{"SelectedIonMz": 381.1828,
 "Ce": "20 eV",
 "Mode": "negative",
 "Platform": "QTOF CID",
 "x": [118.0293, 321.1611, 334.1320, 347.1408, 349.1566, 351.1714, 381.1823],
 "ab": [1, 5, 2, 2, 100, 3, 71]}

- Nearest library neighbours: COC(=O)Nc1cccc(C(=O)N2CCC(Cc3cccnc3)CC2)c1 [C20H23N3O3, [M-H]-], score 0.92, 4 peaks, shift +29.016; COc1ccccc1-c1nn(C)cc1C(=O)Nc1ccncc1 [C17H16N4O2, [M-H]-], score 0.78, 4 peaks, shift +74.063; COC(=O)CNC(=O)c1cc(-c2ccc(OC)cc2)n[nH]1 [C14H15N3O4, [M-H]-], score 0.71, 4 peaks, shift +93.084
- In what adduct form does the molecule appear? [M-H]-
- State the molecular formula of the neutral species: C22H26N2O4
- Best-matching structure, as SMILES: COC(=O)Nc1cccc(C(=O)N2CCC(Cc3ccc(OC)cc3)CC2)c1
